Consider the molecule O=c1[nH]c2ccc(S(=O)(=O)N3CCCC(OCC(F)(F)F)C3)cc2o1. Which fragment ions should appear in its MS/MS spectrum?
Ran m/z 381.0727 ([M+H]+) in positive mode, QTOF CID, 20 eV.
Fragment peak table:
84.0809 23 C5H10N+
197.9861 18 C7H4NO4S+
227.0128 19
281.0597 100
283.0574 8
381.0734 33 C14H16F3N2O5S+
Ion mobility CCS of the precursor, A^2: 175.3
